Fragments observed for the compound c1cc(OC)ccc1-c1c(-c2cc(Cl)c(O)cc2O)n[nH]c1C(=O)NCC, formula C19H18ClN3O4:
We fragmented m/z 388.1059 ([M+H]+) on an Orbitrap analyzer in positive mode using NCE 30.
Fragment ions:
| m/z | rel. int. | ion |
|---|---|---|
| 68.9970 | 9 |  |
| 224.0580 | 5 | C10H11ClN3O+ |
| 239.0814 | 39 |  |
| 260.0345 | 3 | C16H6NO3+ |
| 266.0681 | 5 | C12H13ClN3O2+ |
| 273.0425 | 4 | C14H10ClN2O2+ |
| 275.0581 | 24 | C14H12ClN2O2+ |
| 279.0764 | 3 | C16H11N2O3+ |
| 301.0373 | 52 | C15H10ClN2O3+ |
| 307.0712 | 10 | C17H11N2O4+ |
| 308.0789 | 8 |  |
| 316.0369 | 2 |  |
| 325.0369 | 5 | C17H10ClN2O3+ |
| 343.0472 | 100 | C17H12ClN2O4+ |
| 388.1051 | 6 | C19H19ClN3O4+ |
